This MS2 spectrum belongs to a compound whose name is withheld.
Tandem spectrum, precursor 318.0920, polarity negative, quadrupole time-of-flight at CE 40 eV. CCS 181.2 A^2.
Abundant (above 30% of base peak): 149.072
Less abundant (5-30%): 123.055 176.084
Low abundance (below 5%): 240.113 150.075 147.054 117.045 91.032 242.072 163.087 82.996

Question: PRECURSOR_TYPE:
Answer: [M-H]-
Question: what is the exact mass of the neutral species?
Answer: 319.0991
Question: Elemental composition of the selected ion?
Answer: C15H16N3O3S-
Question: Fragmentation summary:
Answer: 176.084 C9H10N3O-; 149.072 C8H9N2O-; 123.055 C6H7N2O-
Question: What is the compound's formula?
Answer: C15H17N3O3S
Question: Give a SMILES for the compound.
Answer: COCc1ncc2c(n1)CCN(Cc1ccsc1C(=O)O)C2
